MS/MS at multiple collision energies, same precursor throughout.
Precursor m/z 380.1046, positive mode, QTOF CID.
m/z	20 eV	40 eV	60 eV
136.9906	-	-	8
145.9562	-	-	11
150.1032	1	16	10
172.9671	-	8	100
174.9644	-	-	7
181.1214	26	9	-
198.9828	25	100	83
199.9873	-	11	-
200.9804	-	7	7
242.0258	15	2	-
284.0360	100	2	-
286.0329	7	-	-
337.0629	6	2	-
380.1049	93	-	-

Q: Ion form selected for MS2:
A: [M+H]+
Q: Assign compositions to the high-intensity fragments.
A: 284.0360 C12H12Cl2N3O+, 242.0258 C10H10Cl2N3+, 198.9828 C8H5Cl2N2+, 150.1032 C8H12N3+
Q: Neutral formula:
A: C17H19Cl2N5O
Q: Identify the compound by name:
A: 4-({6,8-dichloroimidazo[1,2-a]pyridin-2-yl}methyl)-3-(3,5-dimethyl-1H-pyrazol-4-yl)morpholine
Q: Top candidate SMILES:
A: Cc1n[nH]c(C)c1C1COCCN1Cc1cn2cc(Cl)cc(Cl)c2n1
